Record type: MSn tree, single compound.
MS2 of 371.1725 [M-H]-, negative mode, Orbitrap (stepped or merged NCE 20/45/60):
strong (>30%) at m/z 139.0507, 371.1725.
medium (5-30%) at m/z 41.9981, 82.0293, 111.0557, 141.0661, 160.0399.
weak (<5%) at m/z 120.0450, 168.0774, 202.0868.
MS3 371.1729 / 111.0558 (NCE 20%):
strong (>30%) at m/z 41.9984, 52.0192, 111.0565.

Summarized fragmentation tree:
C19H23N4O4-, minus C14H16N2O3 gives C5H7N2O-
{"formula": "C19H24N4O4", "smiles": "CC(C)C(NC(=O)c1ccccc1)C(=O)NCc1cc(=O)n(C)c(=O)n1C"}
